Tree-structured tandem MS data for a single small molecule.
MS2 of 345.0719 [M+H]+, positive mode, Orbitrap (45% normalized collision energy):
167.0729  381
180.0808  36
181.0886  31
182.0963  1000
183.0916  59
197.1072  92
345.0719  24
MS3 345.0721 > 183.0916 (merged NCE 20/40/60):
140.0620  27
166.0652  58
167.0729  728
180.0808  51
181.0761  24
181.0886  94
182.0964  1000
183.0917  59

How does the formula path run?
C17H17N2O2S2+ -(C5H6O2S2)-> C12H11N2+
Empirical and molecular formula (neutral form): C17H16N2O2S2. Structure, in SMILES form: Cc1cccc(-c2ncccc2CNS(=O)(=O)c2cccs2)c1. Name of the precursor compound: N-{[2-(3-METHYLPHENYL)PYRIDIN-3-YL]METHYL}THIOPHENE-2-SULFONAMIDE.
